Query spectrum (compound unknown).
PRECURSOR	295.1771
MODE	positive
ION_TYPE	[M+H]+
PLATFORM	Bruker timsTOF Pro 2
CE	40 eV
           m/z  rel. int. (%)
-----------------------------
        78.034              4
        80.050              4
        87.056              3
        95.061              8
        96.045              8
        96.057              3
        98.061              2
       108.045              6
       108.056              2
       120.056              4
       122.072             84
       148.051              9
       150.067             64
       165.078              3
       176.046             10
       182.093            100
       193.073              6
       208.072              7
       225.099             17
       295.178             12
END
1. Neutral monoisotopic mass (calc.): 294.1692
2. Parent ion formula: C14H23N4O3+
3. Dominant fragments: 182.093 C8H12N3O2+; 150.067 C7H8N3O+; 122.072 C6H8N3+
4. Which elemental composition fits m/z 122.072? C6H8N3+
5. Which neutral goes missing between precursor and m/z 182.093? C6H11NO
6. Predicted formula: C14H22N4O3
7. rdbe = 6
8. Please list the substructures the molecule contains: ester, amide, methoxy
9. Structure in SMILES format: CCC(CC)NC(=O)c1nnc2n1CC(C(=O)OC)CC2
10. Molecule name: methyl 3-[(pentan-3-yl)carbamoyl]-5H,6H,7H,8H-[1,2,4]triazolo[4,3-a]pyridine-6-carboxylate
